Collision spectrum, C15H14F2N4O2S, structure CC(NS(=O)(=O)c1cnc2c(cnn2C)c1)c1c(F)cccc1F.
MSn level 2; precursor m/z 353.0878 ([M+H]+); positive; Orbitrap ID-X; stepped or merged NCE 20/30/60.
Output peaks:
213.0444 100 C7H9N4O2S+
133.0640 56
156.0617 37 C8H8F2N+
353.0875 26 C15H15F2N4O2S+
132.0561 15 C7H6N3+
141.0509 14 C8H7F2+
150.0666 13
165.0542 12
134.0715 8 C7H8N3+
105.0452 7
198.0330 5 C7H8N3O2S+
121.0452 5 C8H6F+
